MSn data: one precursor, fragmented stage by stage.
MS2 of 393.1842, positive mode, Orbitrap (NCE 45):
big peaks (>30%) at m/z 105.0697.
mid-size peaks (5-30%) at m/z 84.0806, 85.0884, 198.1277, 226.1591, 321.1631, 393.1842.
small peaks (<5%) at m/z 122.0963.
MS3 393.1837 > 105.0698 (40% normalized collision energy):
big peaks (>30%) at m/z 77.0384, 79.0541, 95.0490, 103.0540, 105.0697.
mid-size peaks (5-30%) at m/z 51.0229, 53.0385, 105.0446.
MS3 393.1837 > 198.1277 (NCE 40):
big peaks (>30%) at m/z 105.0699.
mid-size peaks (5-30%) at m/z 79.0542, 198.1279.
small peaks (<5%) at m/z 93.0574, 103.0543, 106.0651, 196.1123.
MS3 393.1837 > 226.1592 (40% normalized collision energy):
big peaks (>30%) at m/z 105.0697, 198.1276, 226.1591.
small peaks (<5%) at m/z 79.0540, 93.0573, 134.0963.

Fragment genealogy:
C20H29N2O4S+ -(C12H20N2O4S)-> C8H9+
ADDUCT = [M+H]+
FORMULA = C20H28N2O4S
SMILES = CC1OC2(CC3CCC(C2)N3S(=O)(=O)CCc2ccccc2)CN(C)C1=O
NAME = 4',6'-dimethyl-8-(2-phenylethanesulfonyl)-8-azaspiro[bicyclo[3.2.1]octane-3,2'-morpholin]-5'-one
